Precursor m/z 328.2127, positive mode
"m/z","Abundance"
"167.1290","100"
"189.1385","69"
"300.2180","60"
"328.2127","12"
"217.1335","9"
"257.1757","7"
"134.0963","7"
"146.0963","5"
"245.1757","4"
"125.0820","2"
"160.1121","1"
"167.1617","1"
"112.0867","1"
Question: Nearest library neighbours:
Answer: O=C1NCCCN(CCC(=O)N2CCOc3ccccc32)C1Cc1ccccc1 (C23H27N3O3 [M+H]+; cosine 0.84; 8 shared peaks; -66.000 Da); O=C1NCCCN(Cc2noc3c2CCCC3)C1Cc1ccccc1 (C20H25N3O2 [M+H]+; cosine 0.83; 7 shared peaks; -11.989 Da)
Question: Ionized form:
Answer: [M+H]+
Question: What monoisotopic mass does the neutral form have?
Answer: 327.2059
Question: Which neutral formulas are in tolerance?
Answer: C18H25N5O (-1.5 ppm), C15H31F2NO2S (+3.3 ppm), C15H26FN5O2 (-5.0 ppm); 9 CHNOPSFCl formulas within 5 ppm
Question: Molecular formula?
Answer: C18H25N5O
Question: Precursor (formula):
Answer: C18H26N5O+
Question: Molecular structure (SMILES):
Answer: CC(C)n1ncnc1CN1CCCNC(=O)C1Cc1ccccc1
Question: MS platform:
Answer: Orbitrap ID-X
Question: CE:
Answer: NCE 20
